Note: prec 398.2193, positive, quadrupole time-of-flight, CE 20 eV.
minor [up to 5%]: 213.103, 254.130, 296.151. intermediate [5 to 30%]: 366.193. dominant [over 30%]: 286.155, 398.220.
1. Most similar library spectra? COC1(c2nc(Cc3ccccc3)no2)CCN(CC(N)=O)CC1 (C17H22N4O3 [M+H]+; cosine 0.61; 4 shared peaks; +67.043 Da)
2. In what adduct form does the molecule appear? [M+H]+
3. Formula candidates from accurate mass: C21H27N5O3 (+1.6 ppm), C16H36ClN5S2 (+4.9 ppm), C26H27N3O (-8.5 ppm); 55 CHNOPSFCl formulas within 10 ppm
4. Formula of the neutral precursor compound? C21H27N5O3
5. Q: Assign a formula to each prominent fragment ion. 366.193 C20H24N5O2+; 286.155 C16H20N3O2+; 254.130 C15H16N3O+
6. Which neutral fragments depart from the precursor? CH4O (methanol) to 366.193
7. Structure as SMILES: CCCc1nc(CN2CCC(OC)(c3nc(Cc4ccccc4)no3)CC2)no1
